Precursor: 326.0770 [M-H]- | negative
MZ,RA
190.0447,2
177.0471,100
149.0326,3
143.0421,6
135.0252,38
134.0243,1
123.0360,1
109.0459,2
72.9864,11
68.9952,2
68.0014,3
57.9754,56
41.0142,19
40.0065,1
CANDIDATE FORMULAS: C17H14FN3OS (+0.4 ppm), C19H18ClNS (-1.7 ppm), C15H16F2NO3P (+2.1 ppm); 33 CHNOPSFCl formulas within 5 ppm
FORMULA: C17H14FN3OS
PRECURSOR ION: C17H13FN3OS-
SMILES: Cc1ccccc1-c1nnc(NC(=O)Cc2ccc(F)cc2)s1
INSTRUMENT: Orbitrap ID-X
COLLISION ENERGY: NCE 60
